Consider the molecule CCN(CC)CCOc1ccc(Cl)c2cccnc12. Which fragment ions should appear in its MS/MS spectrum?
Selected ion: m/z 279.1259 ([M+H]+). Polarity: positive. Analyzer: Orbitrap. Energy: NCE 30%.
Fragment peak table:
72.0806(4.0) [C4H10N+];100.1119(100.0) [C6H14N+];206.0372(17.6) [C11H9ClNO+]
